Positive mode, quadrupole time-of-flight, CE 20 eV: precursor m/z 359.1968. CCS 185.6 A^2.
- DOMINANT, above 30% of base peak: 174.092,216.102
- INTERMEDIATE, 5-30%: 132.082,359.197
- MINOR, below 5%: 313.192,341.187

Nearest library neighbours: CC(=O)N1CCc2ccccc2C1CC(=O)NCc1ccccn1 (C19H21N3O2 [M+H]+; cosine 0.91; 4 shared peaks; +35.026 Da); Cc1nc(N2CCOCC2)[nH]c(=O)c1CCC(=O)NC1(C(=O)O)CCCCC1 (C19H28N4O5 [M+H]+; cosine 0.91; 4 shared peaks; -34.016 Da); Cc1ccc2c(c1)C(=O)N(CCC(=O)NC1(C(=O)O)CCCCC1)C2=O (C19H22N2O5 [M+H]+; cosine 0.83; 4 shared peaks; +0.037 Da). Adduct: [M+H]+. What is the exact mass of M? 358.1893. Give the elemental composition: C20H26N2O4. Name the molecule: 1-[2-(2-acetyl-1,2,3,4-tetrahydroisoquinolin-1-yl)acetamido]cyclohexane-1-carboxylic acid. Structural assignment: CC(=O)N1CCc2ccccc2C1CC(=O)NC1(C(=O)O)CCCCC1.
